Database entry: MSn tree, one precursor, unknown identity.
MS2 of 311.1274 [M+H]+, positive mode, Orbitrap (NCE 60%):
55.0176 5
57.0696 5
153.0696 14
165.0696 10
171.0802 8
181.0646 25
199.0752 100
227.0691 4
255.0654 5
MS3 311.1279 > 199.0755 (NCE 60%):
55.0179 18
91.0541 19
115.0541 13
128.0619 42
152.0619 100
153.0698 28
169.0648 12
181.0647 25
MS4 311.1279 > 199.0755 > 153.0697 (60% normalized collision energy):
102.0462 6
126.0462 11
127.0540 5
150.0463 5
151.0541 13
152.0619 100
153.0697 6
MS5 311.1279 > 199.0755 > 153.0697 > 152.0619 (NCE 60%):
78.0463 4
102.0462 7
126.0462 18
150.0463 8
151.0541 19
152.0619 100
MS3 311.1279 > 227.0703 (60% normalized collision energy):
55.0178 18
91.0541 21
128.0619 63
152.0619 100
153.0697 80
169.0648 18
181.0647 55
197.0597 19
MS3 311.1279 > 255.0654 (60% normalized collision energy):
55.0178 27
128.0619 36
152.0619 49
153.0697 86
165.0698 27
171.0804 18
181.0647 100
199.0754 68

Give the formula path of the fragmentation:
C19H19O4+ -(C5H8O)-> C14H11O3+
C19H19O4+ -(C4H8)-> C15H11O4+
Q: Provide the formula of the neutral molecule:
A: C19H18O4
Q: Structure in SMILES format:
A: CCCCOc1ccc(-c2cc3ccc(O)cc3oc2=O)cc1
Q: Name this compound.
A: 3-(4-butoxyphenyl)-7-hydroxychromen-2-one
